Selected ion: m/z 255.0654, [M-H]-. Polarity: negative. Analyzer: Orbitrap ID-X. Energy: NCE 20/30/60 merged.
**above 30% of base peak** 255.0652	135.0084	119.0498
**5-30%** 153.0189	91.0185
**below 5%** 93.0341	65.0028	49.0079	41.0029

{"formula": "C15H12O4", "precursor_ion": "C15H11O4-", "class": "Linear 1,3-diarylpropanoids / Chalcones and dihydrochalcones", "np_class": "Shikimates and Phenylpropanoids; Flavonoids", "smiles": "O=C(C=Cc1ccc(O)cc1)c1ccc(O)cc1O", "name": "isoliquiritigenin", "reported_from": "Glycyrrhiza uralensis, Glycyrrhiza glabra and 50 more"}
